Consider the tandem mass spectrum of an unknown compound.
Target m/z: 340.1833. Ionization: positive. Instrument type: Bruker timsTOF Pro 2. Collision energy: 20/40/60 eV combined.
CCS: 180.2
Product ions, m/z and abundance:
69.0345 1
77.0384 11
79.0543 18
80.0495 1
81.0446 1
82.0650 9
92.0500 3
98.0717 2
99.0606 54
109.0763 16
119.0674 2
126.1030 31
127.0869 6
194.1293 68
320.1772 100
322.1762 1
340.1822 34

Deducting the [M+H]+ adduct from the precursor gives 340.1833 - 1.0073 = 339.1760 Da.
formula_candidates=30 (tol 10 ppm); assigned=C17H23F2N3O2; error=+0.6 ppm; rdbe=7
Here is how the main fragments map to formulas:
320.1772 C17H23FN3O2+, loss of hydrogen fluoride (FH)
194.1293 C10H16N3O+, loss of C7H8F2O
126.1030 C6H12N3+, loss of C11H12F2O2
109.0763 C6H9N2+, loss of C11H15F2NO2
99.0606 C6H8F+, loss of C11H16FN3O2
82.0650 C5H8N+, loss of C12H16F2N2O2
79.0543 C6H7+, loss of C11H17F2N3O2
77.0384 C6H5+, loss of C11H19F2N3O2
Likely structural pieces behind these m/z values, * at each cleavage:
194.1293 *N1CCC(c2noc(C3CC3)n2)CC1
82.0650 *C1CCN(*)CC1
With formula C17H23F2N3O2, the structure that explains the spectrum is O=C(C1CCCC(F)(F)C1)N1CCC(c2noc(C3CC3)n2)CC1.
